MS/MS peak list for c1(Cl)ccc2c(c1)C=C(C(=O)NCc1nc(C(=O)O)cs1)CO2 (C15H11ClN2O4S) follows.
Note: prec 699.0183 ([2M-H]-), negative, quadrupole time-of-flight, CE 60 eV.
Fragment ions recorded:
165.0126,100;271.0281,50;126.9963,41;111.0025,20
CCS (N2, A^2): 251.1
